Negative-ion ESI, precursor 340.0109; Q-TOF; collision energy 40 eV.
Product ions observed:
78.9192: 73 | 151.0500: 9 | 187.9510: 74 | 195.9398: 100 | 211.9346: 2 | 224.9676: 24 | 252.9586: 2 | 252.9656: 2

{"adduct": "[M-H]-", "neutral_mass": "341.0175", "precursor_ion": "C13H12BrFN3O2-", "diagnostic_ions": "78.9192 = bromide", "formula": "C13H13BrFN3O2", "rdbe": "8", "groups": "amide, nitrile, benzene ring, aryl fluoride, aryl bromide", "smiles": "CC(CC#N)N(C)C(=O)C(=O)Nc1cc(Br)ccc1F"}
